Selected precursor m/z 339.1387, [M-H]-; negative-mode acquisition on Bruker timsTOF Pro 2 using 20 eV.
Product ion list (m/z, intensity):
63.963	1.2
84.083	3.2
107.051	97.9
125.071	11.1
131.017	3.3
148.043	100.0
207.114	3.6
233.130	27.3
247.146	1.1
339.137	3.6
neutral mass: 340.1457
fragments: 233.130 C13H17N2O2-; 207.114 C11H15N2O2-; 148.043 C5H10NO2S-; 131.017 C5H7O2S-; 125.071 C6H9N2O-; 107.051 C7H7O-; 84.083 C5H10N-
formula: C16H24N2O4S
name: 3-methyl-N-[2-(4-methylphenoxy)propyl]-1,1-dioxo-1lambda6-thiomorpholine-4-carboxamide
smiles: Cc1ccc(OC(C)CNC(=O)N2CCS(=O)(=O)CC2C)cc1
